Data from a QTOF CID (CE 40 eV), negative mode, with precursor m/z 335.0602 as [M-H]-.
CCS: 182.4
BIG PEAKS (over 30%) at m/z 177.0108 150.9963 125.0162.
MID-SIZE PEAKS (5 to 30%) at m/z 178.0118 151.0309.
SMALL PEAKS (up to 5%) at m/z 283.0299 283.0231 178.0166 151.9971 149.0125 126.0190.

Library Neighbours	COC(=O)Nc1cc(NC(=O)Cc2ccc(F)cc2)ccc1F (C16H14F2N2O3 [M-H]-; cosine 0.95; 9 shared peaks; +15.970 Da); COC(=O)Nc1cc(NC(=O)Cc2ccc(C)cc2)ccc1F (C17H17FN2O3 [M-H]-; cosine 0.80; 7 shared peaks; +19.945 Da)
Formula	C16H14ClFN2O3
Smiles	COC(=O)Nc1cc(NC(=O)Cc2ccc(Cl)cc2)ccc1F
Name	methyl N-{5-[2-(4-chlorophenyl)acetamido]-2-fluorophenyl}carbamate
